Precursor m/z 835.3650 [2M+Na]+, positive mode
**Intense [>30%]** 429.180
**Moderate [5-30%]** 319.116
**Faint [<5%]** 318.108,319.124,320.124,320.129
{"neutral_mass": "406.1893", "formula": "C24H26N2O4", "smiles": "Cc1noc(C)c1COc1ccccc1C(=O)N1CCC(c2ccc(O)cc2)CC1", "instrument": "Bruker timsTOF Pro 2", "collision_energy": "20/40/60 eV combined", "ccs": "284.9"}
